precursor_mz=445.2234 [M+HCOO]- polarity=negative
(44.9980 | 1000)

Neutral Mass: 400.2250
Candidate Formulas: C24H32O5 (+0.6 ppm), C14H30F2N6O5 (+1.6 ppm), C25H33FOS (+4.0 ppm); 34 CHNOPSFCl formulas within 5 ppm
Formula: C24H32O5
Precursor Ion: C25H33O7-
Fragments: 44.9980 CHO2-
Class: Pregnane steroids
Groups: ester, ketone, alcohol, steroid-type tetracycle
Smiles: C(C)(=O)C1(OC(=O)CC)CCC2C3CCC4=CC(=O)C=CC4(C)C3C(O)CC21C
Name: deprodone propionate
Instrument: Orbitrap ID-X
Collision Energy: 60% (normalized)
